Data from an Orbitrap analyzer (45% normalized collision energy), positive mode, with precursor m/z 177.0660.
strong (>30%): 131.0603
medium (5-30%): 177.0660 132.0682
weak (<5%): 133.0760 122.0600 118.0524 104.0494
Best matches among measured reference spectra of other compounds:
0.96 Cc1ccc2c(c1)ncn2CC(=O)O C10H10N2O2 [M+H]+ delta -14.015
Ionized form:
[M+H]+
Which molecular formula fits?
C9H8N2O2
Write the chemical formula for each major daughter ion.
133.0760 C8H9N2+; 132.0682 C8H8N2+; 131.0603 C8H7N2+
Suggested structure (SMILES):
O=C(O)Cc1c[nH]c2ncccc12
